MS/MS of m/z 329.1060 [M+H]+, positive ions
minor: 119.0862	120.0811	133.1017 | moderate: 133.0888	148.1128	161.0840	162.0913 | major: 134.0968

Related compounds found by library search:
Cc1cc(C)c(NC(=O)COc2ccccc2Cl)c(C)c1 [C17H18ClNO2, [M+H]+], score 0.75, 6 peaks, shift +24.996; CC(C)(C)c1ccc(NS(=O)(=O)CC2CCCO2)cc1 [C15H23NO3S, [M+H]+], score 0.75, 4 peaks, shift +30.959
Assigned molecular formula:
C18H17ClN2O2
Major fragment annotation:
162.0913 C10H12NO+; 148.1128 C10H14N+; 134.0968 C9H12N+; 133.0888 C9H11N+
Which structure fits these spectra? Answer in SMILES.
c1c(C)cc(C)c(NC(=O)COc2ccc(C#N)cc2Cl)c1C
Which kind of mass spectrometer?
Bruker timsTOF Pro 2
Collision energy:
40 eV
CCS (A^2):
181.3
